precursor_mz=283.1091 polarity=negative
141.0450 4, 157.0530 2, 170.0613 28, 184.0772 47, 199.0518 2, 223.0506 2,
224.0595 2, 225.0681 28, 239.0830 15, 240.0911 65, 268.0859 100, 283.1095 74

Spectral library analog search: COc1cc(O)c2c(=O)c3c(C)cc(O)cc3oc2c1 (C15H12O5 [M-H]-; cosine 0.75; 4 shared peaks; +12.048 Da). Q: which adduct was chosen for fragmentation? [M-H]-. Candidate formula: C16H16N2O3. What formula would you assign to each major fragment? 268.0859 C15H12N2O3-, 240.0911 C14H12N2O2-, 239.0830 C14H11N2O2-, 225.0681 C13H9N2O2-. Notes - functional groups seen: methoxy, benzene ring, pyrimidine. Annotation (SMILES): COc1c[nH]c(C=Cc2ccc3c(c2)CC(C)O3)nc1=O. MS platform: Bruker timsTOF Pro 2. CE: stepped 20/40/60 eV. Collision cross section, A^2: 178.4.
